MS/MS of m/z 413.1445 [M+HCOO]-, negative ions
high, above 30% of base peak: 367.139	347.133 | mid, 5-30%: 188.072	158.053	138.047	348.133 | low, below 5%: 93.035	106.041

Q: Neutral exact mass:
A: 368.1460
Q: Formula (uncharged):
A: C17H19F3N4O2
Q: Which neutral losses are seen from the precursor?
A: CH2O2 (formic acid from the adduct) to 367.139
Q: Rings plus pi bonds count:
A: 9
Q: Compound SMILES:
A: Cn1cc(C(NC(=O)NC2CCCOc3ccccc32)C(F)(F)F)cn1
Q: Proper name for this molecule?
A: 1-(2,3,4,5-tetrahydro-1-benzoxepin-5-yl)-3-[2,2,2-trifluoro-1-(1-methyl-1H-pyrazol-4-yl)ethyl]urea
Q: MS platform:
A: Bruker timsTOF Pro 2
Q: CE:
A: 20 eV
Q: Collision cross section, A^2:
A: 193.5
